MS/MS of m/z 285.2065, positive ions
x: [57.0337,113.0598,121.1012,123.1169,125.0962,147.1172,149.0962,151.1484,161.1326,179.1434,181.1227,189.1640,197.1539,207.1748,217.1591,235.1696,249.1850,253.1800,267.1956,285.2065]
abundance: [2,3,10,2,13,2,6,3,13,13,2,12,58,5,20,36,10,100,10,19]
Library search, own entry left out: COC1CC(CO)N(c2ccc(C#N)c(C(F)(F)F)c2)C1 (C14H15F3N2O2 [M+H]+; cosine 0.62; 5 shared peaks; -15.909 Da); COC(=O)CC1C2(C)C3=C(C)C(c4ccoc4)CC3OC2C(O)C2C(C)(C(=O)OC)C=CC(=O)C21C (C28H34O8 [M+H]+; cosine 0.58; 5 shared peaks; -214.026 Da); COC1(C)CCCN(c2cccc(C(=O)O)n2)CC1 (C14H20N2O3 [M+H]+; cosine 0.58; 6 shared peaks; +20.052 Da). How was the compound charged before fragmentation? [M+H]+. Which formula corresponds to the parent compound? C16H28O4. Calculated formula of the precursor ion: C16H29O4+. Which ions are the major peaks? 253.1800 C15H25O3+, 235.1696 C15H23O2+, 197.1539 C12H21O2+. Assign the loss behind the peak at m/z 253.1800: CH4O. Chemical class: Organoheterocyclic compounds / Oxepanes. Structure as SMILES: CCCCCCC1OC23OC1CCC2CCC(O)C3O. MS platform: Orbitrap ID-X. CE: 15% (normalized).
